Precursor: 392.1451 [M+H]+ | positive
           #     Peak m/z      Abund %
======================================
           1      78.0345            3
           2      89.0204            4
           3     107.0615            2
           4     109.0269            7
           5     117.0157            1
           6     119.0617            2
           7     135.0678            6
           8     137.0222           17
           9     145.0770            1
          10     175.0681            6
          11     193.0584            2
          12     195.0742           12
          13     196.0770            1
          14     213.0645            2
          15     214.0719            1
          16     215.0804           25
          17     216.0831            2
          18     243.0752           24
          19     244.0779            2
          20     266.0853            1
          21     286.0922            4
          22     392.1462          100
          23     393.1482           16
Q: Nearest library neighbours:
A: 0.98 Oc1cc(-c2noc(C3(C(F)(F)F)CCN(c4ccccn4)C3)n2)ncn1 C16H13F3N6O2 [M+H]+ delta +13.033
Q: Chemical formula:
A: C17H16F3N7O
Q: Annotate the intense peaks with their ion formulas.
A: 286.0922 C11H11F3N5O+; 215.0804 C10H10F3N2+; 109.0269 C4H4F3+; 89.0204 C4H3F2+
Q: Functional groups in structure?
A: pyridine, pyrrolidine, trifluoromethyl
Q: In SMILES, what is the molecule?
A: FC(F)(F)C1(c2nc(-c3nnc(C4CC4)[nH]3)no2)CCN(c2ccccn2)C1
Q: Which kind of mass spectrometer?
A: Bruker timsTOF Pro 2
Q: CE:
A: 20/40/60 eV combined
Q: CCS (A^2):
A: 184.3
